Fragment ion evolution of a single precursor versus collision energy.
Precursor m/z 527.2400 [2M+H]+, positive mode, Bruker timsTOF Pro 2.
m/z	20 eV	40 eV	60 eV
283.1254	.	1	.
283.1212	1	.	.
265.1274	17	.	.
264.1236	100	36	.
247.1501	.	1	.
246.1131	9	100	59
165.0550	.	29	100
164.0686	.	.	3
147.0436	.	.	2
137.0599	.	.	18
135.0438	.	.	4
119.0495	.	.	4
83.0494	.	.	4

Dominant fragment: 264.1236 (C14H18NO4+) at low energy, 165.0550 (C9H9O3+) at high energy.
List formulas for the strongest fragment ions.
264.1236 C14H18NO4+, 246.1131 C14H16NO3+, 165.0550 C9H9O3+, 137.0599 C8H9O2+
Deduce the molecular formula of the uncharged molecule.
C14H17NO4
What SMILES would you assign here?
CC1CC1C(=O)NCc1ccc(C(=O)O)c(OC)c1
